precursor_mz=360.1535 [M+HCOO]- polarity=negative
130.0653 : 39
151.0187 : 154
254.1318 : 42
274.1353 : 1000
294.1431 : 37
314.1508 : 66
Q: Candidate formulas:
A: C9H22FN5O6 (-0.4 ppm), C15H20F3N3O (-1.7 ppm), C12H21N5O5 (+3.3 ppm), C13H22FN5OS (+7.6 ppm), C17H21N3O3 (-9.5 ppm); 31 CHNOPSFCl formulas within 10 ppm
Q: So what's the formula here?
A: C15H20F3N3O
Q: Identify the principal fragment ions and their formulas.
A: 314.1508 C15H19F3N3O-, 274.1353 C15H17FN3O-
Q: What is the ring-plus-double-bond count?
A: 6
Q: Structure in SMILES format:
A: O=C(NCC1(C2CCC2)CCC1)c1ccnn1CC(F)(F)F
Q: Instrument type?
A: Bruker timsTOF Pro 2
Q: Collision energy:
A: 20/40/60 eV combined
